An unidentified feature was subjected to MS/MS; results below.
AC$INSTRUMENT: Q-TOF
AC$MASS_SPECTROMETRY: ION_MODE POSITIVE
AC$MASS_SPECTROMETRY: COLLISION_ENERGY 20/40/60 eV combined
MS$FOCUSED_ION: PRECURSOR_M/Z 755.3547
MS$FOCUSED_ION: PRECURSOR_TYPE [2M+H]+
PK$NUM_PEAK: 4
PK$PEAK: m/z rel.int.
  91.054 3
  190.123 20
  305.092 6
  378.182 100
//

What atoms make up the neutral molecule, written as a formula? C22H23N3O3
Please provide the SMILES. CCN(CC)C(=O)c1ccc(CNC(=O)c2ccc(-c3cnco3)cc2)cc1
